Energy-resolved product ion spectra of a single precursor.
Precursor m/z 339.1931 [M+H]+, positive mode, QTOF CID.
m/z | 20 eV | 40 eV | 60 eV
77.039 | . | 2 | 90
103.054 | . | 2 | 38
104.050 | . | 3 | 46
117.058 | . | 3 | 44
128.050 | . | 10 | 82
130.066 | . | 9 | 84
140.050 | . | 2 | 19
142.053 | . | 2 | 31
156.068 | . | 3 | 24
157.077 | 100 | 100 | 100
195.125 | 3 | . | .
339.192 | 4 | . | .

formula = C18H22N6O
smiles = COCc1nc2n(n1)CCCC2NCc1cnn(-c2ccccc2)c1
name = 2-(methoxymethyl)-N-[(1-phenyl-1H-pyrazol-4-yl)methyl]-5H,6H,7H,8H-[1,2,4]triazolo[1,5-a]pyridin-8-amine
